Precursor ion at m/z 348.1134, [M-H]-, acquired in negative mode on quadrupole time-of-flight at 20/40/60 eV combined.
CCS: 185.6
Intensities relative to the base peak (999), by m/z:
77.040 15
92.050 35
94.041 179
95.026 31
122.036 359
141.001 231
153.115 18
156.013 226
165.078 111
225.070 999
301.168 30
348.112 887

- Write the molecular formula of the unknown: C15H19N5O3S
- Canonical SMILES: O=C(CCc1nnc[nH]1)N1CCN(S(=O)(=O)c2ccccc2)CC1
